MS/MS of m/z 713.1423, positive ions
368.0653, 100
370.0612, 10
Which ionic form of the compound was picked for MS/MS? [2M+Na]+. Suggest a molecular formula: C14H14F3N3O2S. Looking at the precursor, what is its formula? C28H28F6N6NaO4S2+. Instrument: Bruker timsTOF Pro 2. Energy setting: 40 eV. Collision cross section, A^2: 244.5.
